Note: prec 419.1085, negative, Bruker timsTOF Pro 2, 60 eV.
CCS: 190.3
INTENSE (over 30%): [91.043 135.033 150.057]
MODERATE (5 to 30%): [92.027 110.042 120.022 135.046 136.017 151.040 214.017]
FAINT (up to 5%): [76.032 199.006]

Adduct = [M-H]-
Formula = C20H21FN2O5S
Groups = ester; amide; methoxy; sulfonamide; benzene ring; piperidine; aryl fluoride
Smiles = COC(=O)c1ccc(S(=O)(=O)N2CCC(C(=O)Nc3ccc(F)cc3)CC2)cc1
